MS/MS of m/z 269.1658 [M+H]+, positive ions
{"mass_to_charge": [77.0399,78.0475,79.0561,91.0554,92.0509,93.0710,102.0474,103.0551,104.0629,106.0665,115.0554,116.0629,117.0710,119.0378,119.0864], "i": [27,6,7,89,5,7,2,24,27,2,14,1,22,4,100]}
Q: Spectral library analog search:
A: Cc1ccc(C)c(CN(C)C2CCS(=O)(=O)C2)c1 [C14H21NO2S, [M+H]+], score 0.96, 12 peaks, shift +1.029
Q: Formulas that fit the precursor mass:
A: C15H25O2P (-2.6 ppm), C17H20N2O (+3.6 ppm), C12H20F4N2 (+8.4 ppm); 14 CHNOPSFCl formulas within 10 ppm
Q: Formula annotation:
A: C17H20N2O
Q: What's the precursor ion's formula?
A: C17H21N2O+
Q: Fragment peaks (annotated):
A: 119.0864 C9H11+; 104.0629 C8H8+; 103.0551 C8H7+; 91.0554 C7H7+; 77.0399 C6H5+
Q: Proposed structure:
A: CNC(=O)c1ccc(NCc2ccc(C)c(C)c2)cc1
Q: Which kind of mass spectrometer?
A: Bruker timsTOF Pro 2
Q: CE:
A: 60 eV
Q: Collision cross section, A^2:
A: 174.0
